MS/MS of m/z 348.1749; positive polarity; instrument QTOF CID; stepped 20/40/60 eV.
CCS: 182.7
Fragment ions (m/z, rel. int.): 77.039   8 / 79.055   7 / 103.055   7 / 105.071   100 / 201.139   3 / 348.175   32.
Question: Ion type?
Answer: [M+H]+
Question: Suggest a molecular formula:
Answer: C18H25N3O2S
Question: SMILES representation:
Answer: Cc1c(S(=O)(=O)N(CC)C2CC2)c(C)nn1Cc1cccc(C)c1
